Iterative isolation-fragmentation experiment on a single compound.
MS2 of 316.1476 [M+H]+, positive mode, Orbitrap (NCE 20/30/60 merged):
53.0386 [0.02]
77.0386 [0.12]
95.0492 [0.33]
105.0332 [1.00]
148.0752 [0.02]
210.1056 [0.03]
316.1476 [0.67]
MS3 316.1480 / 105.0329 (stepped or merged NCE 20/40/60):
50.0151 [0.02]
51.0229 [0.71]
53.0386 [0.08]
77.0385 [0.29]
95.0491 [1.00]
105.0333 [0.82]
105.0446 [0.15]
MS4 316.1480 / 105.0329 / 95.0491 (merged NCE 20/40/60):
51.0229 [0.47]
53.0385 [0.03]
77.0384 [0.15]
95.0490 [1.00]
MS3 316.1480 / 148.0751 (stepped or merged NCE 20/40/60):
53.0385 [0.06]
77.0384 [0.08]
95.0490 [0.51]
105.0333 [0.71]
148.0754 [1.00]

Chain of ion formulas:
C17H22N3OS+, minus C10H17N3S gives C7H5O+
C17H22N3OS+, minus C8H12N2S gives C9H10NO+
Formula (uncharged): C17H21N3OS. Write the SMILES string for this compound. CC(C)c1cnc(N2CCN(C(=O)c3ccccc3)CC2)s1.
